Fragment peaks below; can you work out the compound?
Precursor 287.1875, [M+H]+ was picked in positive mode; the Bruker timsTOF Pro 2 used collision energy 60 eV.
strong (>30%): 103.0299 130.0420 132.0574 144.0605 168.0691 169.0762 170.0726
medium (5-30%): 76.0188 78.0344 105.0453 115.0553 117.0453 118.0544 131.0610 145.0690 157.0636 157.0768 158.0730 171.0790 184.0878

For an [M+H]+ ion, the uncharged species has mass 287.1875 - 1.0073 = 286.1802 Da.
Searched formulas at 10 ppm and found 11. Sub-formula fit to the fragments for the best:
C14H27N2O2P -2.8 ppm, 40%
C16H22N4O +3.0 ppm, 89%
C9H19FN10 +8.4 ppm, 43%
The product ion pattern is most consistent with C16H22N4O (mass error +3.0 ppm, RDBE 8).
Formulas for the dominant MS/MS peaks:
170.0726 C10H8N3+, loss of C6H15NO
169.0762 C11H9N2+, loss of C5H14N2O
168.0691 C11H8N2+, loss of C5H15N2O
132.0574 C7H6N3+, loss of C9H17NO
130.0420 C7H4N3+, loss of C9H19NO
105.0453 C6H5N2+, loss of C10H18N2O
103.0299 C6H3N2+, loss of C10H20N2O
Verdict: CC1CN(C2CCN(c3cnccc3C#N)CC2)CCO1 (formula C16H22N4O).
